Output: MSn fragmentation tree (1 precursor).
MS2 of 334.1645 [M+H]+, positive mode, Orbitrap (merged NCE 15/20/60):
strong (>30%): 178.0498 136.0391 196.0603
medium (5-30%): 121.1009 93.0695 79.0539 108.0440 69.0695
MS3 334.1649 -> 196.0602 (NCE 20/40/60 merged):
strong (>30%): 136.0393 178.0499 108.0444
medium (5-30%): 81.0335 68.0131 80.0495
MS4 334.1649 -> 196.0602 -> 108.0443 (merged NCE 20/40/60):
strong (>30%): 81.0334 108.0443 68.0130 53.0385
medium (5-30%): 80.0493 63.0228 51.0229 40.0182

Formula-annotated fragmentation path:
C18H24NO5+ -(C9H14O)-> C9H10NO4+ -(C3H4O3)-> C6H6NO+
Elemental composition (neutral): C18H23NO5. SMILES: CC(=O)Oc1ccc(NC(=O)CCC2CCCCC2)c(C(=O)O)c1.
